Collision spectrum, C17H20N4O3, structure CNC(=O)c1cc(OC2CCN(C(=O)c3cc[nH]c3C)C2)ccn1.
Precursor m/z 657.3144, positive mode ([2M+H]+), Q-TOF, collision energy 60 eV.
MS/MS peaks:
large at m/z 108.045 [C6H6NO+] 153.067 [C7H9N2O2+] 177.103 [C10H13N2O+].
medium at m/z 96.045 [C5H6NO+] 135.056 [C7H7N2O+] 222.124 [C11H16N3O2+].
small at m/z 177.095.
Ion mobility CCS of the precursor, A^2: 255.5
